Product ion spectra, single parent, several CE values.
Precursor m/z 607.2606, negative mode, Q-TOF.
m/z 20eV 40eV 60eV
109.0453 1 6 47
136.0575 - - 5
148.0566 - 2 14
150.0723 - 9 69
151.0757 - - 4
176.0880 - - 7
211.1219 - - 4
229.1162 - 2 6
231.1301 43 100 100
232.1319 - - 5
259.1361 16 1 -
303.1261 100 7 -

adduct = [2M-H]-
formula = C15H17FN4O2
smiles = O=C(O)C(c1ccc(F)cc1)N1CCCC(n2ccnn2)C1
name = 2-(4-fluorophenyl)-2-[3-(1H-1,2,3-triazol-1-yl)piperidin-1-yl]acetic acid
